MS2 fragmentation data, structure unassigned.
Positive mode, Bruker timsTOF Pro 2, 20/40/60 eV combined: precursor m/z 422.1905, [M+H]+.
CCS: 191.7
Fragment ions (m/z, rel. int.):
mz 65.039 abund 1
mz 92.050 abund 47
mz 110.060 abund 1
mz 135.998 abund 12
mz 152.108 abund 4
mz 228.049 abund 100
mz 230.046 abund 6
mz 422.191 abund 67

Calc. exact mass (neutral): 421.1824
What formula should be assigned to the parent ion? C24H28N3O2S+
What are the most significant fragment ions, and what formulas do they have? 228.049 C13H10NOS+; 152.108 C9H14NO+; 92.050 C6H6N+
Assignment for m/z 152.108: C9H14NO+
What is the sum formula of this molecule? C24H27N3O2S
Substructure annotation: amide, lactam, thioether, benzene ring, pyridine, piperidine
Write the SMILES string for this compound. O=C(c1ccc(SCc2cccnc2)cc1)N1CCC2C(CCC(=O)N2C2CC2)C1
